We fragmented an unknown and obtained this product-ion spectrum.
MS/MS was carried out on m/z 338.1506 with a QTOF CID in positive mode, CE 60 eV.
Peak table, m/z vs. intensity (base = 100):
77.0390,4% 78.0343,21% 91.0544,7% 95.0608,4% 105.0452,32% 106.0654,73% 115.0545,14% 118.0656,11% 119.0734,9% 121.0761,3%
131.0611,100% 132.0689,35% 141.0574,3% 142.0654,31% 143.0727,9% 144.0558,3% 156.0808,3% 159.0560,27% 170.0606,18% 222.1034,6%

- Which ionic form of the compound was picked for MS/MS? [M+H]+
- Monoisotopic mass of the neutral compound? 337.1426
- Determine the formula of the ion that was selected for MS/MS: C19H20N3O3+
- Write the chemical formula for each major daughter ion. 159.0560 C9H7N2O+; 142.0654 C10H8N+; 132.0689 C8H8N2+; 131.0611 C8H7N2+; 106.0654 C7H8N+
- What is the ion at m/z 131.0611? C8H7N2+
- What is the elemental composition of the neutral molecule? C19H19N3O3
- Unsaturation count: 12
- Compound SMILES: COC(=O)CCc1ccc(NCc2cc(=O)n3ccccc3n2)cc1
